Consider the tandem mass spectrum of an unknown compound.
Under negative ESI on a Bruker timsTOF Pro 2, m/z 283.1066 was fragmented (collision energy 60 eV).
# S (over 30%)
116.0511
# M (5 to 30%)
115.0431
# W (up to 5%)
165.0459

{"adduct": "[M-H]-", "precursor_ion": "C14H14F3N2O-", "fragments": "165.0459 C11H5N2-; 116.0511 C8H6N-; 115.0431 C8H5N-", "formula": "C14H15F3N2O", "rdbe": "7", "groups": "amide, benzene ring, indole, trifluoromethyl", "smiles": "CCN(CCC(F)(F)F)C(=O)c1cc2ccccc2[nH]1", "name": "N-ethyl-N-(3,3,3-trifluoropropyl)-1H-indole-2-carboxamide"}
